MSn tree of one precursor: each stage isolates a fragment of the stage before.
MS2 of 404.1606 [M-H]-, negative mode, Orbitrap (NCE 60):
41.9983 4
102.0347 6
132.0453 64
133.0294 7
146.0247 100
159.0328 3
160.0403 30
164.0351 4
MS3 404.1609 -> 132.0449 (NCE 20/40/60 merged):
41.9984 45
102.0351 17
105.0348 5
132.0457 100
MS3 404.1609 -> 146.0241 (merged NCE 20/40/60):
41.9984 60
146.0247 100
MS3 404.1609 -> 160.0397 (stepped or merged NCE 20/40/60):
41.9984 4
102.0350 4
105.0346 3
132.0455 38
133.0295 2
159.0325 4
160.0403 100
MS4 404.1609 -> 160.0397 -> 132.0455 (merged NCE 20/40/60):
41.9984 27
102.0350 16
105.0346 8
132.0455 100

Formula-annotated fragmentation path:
C23H22N3O4- -(C15H16N2O3)-> C8H6NO-
C23H22N3O4- -(C15H18N2O2)-> C8H4NO2-
C23H22N3O4- -(C14H16N2O2)-> C9H6NO2- -(CO)-> C8H6NO-
{"formula": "C23H23N3O4", "smiles": "CC(C)CN1C(=O)CCc2cc(NC(=O)CN3C(=O)c4ccccc4C3=O)ccc21"}
